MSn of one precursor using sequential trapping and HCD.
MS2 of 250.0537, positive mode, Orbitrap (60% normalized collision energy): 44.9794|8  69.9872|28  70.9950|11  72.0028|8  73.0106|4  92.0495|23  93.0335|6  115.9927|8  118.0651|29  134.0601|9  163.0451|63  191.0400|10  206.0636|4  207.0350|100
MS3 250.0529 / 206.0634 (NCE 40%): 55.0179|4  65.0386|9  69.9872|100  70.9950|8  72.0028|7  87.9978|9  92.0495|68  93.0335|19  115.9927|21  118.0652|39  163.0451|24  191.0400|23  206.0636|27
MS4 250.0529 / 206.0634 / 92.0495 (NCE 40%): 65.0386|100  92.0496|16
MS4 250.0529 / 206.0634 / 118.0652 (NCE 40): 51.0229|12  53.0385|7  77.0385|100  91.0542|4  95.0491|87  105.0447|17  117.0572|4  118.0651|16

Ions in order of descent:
C12H12NO3S+, minus CO2 gives C11H12NOS+
What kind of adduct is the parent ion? [M+H]+. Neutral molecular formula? C12H11NO3S. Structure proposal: COc1cccc(-c2nc(C)c(C(=O)O)s2)c1.
